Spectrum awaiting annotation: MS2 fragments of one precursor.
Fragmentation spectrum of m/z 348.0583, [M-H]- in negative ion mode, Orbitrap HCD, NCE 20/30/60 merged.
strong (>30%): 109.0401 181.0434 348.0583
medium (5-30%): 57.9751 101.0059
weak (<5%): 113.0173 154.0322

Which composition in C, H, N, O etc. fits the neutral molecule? C16H16ClN3O2S. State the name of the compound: N-[4-({[(4-chlorophenyl)methyl]carbamoyl}methyl)-1,3-thiazol-2-yl]cyclopropanecarboxamide. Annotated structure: O=C(Cc1csc(NC(=O)C2CC2)n1)NCc1ccc(Cl)cc1.
